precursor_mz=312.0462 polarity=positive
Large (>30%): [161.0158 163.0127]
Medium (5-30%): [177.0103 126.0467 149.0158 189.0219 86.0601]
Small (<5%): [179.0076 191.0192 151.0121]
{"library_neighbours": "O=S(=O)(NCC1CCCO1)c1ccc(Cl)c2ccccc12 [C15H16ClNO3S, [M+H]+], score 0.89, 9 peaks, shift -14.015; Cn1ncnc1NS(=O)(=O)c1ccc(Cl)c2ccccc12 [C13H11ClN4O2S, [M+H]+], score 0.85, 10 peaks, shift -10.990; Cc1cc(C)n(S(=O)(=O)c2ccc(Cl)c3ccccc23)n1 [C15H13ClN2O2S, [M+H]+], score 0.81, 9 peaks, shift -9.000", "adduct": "[M+H]+", "formula": "C14H14ClNO3S", "smiles": "O=S(=O)(c1ccc(Cl)c2ccccc12)N1CCOCC1", "instrument": "Bruker timsTOF Pro 2", "collision_energy": "40 eV", "ccs": "161.1"}
